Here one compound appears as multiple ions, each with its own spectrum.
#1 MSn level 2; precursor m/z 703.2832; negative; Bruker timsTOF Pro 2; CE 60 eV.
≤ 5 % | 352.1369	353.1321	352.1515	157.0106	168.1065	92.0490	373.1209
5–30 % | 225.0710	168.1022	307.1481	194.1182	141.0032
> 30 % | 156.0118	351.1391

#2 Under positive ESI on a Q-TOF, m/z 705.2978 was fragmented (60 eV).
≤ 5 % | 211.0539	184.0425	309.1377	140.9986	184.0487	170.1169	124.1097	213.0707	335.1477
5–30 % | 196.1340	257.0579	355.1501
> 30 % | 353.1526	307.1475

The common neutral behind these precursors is 352.1452 from 703.2832 as [2M-H]-; 352.1453 from 705.2978 as [2M+H]+.
Identify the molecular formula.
C17H24N2O4S
Fragmentation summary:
from the [2M+H]+ precursor, 353.1526 C17H25N2O4S+; 307.1475 C16H23N2O2S+; 257.0579 C10H13N2O4S+; 211.0539 C9H11N2O2S+; 196.1340 C11H18NO2+
Which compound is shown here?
1-(2-benzenesulfonamidoethyl)-octahydro-1H-indole-2-carboxylic acid
Candidate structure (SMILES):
O=C(O)C1CC2CCCCC2N1CCNS(=O)(=O)c1ccccc1
